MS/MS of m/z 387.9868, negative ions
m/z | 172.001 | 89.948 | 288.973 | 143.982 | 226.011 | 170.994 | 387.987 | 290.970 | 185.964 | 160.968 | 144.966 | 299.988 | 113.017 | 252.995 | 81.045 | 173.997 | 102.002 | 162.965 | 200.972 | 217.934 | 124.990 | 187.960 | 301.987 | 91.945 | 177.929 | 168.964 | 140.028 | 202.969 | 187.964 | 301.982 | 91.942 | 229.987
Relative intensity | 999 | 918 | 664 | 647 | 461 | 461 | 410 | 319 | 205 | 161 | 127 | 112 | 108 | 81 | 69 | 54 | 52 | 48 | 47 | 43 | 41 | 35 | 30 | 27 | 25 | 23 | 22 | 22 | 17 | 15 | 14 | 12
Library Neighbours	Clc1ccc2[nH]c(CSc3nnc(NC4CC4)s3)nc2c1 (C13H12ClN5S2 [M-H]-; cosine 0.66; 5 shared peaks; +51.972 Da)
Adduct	[M-H]-
Formula	C13H13Cl2N5OS2
Precursor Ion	C13H12Cl2N5OS2-
Fragments	226.011 C8H8N3OS2-, 172.001 C5H6N3S2-, 160.968 C5H3Cl2N2-, 143.982 C4H4N2S2-, 102.002 C3H4NOS-
Groups	amide, thioether, pyridine, aryl chloride
Smiles	CC(Sc1nnc(NC2CC2)s1)C(=O)Nc1ncc(Cl)cc1Cl
Name	2-{[5-(cyclopropylamino)-1,3,4-thiadiazol-2-yl]sulfanyl}-N-(3,5-dichloropyridin-2-yl)propanamide
Instrument	Bruker timsTOF Pro 2
Collision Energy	stepped 20/40/60 eV
Ccs	184.8
